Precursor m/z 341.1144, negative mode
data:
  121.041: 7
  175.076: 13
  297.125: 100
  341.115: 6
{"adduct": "[M-H]-", "formula": "C18H18N2O5", "smiles": "C(=O)(O)c1cccc(C(=O)NC(CC)c2ccc3c(c2)OCCO3)n1", "instrument": "Bruker timsTOF Pro 2", "collision_energy": "20 eV", "ccs": "195.4"}
